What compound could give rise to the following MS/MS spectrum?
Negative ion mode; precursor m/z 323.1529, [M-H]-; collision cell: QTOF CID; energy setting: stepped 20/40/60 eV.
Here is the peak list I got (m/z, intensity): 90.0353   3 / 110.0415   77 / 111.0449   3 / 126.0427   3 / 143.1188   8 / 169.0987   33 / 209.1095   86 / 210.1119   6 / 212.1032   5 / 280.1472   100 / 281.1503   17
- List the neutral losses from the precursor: CHNO (isocyanic acid) to 280.1472
- Empirical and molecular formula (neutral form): C15H21FN4O3
- Key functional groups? amide; urea; benzene ring; aryl fluoride
- What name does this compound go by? 2-(carbamoylamino)-N-{[(4-fluorophenyl)carbamoyl]methyl}-N-(propan-2-yl)propanamide
- Best-matching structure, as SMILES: O=C(CN(C(=O)C(C)NC(N)=O)C(C)C)Nc1ccc(F)cc1
